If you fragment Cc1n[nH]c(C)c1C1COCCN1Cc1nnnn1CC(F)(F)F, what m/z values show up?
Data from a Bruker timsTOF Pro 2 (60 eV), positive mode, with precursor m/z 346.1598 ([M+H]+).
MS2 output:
109.076 | 100 / 68.050 | 17 / 123.092 | 9 / 139.087 | 5 / 120.057 | 4 / 134.071 | 4 / 121.077 | 3 / 83.010 | 3
